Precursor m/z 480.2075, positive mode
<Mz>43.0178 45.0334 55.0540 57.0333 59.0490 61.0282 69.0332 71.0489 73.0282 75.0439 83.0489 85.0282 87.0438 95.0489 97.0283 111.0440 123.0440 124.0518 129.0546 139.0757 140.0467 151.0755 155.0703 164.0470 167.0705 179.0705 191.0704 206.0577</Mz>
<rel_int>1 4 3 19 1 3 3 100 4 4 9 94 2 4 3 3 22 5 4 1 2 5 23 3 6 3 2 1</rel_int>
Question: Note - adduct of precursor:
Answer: [M+NH4]+
Question: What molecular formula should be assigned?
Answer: C20H30O12
Question: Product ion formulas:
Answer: 155.0703 C8H11O3+, 123.0440 C7H7O2+, 85.0282 C4H5O2+, 71.0489 C4H7O+, 57.0333 C3H5O+
Question: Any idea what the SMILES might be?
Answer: O(C)c1ccc(OC2OC(COC3OC(C)C(O)C(O)C3O)C(O)C(O)C2O)cc1OC
Question: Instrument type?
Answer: Orbitrap ID-X
Question: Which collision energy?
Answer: 60% (normalized)
